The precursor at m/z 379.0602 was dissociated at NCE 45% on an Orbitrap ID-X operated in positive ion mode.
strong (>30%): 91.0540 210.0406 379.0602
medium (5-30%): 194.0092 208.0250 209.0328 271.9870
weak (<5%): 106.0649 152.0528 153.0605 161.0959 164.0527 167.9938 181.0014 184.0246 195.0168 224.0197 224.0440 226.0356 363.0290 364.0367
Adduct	[M+H]+
Formula	C17H18N2O2S3
Name	N-BENZYL-4-[4-(PROPAN-2-YL)-1,3-THIAZOL-2-YL]THIOPHENE-2-SULFONAMIDE
Smiles	CC(C)c1csc(-c2csc(S(=O)(=O)NCc3ccccc3)c2)n1
